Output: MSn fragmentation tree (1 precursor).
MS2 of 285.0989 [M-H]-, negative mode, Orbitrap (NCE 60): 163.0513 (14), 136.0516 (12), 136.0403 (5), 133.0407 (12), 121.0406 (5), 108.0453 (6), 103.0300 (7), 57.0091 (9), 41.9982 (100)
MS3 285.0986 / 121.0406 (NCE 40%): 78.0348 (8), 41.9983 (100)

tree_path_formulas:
C14H13N4O3-, minus C8H8N2O2 gives C6H5N2O-
Q: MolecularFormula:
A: C14H14N4O3
Q: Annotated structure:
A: c1cc(C(=O)NN=Cc2c(CO)cnc(C)c2O)ccn1
Q: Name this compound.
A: Pyridoxal isonicotinoyl hydrazone
